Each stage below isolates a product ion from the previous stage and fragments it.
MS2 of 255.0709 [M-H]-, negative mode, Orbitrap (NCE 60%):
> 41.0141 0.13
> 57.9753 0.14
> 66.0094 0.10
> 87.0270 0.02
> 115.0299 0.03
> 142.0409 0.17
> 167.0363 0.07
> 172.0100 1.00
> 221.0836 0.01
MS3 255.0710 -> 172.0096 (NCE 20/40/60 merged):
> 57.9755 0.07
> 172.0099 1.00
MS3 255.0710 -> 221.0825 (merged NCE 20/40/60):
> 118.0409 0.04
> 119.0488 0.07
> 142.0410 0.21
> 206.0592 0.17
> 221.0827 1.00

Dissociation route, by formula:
C13H11N4S- -(H2S)-> C13H9N4-
Provide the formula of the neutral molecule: C13H12N4S
Is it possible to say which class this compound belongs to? Indoles and derivatives / Indoles
Name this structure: Rbin-1
Connectivity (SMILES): C=C(C)CSc1nnc2c(n1)[nH]c1ccccc12
